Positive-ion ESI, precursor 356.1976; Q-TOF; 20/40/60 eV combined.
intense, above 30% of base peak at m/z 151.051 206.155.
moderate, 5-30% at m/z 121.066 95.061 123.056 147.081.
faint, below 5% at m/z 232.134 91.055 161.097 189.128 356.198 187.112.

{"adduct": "[M+H]+", "neutral_mass": "355.1896", "candidate_formulas": "C13H31ClN5O2P (-0.2 ppm), C20H25N3O3 (+2.1 ppm), C12H30ClN7OS (-5.0 ppm); 42 CHNOPSFCl formulas within 10 ppm", "formula": "C20H25N3O3", "rdbe": "10", "smiles": "COc1cccc(CC2CCN(C(=O)Nc3cccn(C)c3=O)CC2)c1"}
